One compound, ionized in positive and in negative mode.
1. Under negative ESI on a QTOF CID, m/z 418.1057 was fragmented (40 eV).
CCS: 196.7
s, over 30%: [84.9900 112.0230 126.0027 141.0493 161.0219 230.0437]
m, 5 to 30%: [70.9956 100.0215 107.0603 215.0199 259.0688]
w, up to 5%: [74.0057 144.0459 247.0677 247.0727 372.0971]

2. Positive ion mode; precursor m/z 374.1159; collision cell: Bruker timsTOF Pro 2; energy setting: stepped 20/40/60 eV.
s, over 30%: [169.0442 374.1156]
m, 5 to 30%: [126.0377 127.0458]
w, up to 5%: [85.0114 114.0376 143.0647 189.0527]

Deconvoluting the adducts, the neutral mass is 373.1075 from 418.1057 as [M+HCOO]-; 373.1086 from 374.1159 as [M+H]+.
Q: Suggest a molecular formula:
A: C16H18F3N3O2S
Q: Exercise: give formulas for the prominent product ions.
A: from the [M+H]+ precursor, 126.0377 C6H8NS+, 114.0376 C5H8NS+
Q: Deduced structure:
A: O=C(NCc1sc(C)nc1C)NC(C)c1ccc(OC(F)(F)F)cc1
